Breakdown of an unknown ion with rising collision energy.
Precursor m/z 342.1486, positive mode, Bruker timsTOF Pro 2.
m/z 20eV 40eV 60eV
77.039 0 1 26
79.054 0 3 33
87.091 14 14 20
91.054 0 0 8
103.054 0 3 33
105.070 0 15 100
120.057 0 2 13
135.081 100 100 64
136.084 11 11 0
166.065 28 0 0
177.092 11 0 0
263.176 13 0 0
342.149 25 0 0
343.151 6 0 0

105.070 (C8H9+) becomes the base peak at high energy, while 135.081 (C9H11O+) holds that role at low energy.
adduct	[M+H]+
fragments	263.176 C15H23N2O2+; 177.092 C11H13O2+; 135.081 C9H11O+; 105.070 C8H9+; 103.054 C8H7+; 87.091 C4H11N2+; 79.054 C6H7+; 77.039 C6H5+
formula	C15H23N3O4S
smiles	COc1ccccc1C(C)CC(=O)N1CCN(S(N)(=O)=O)CC1
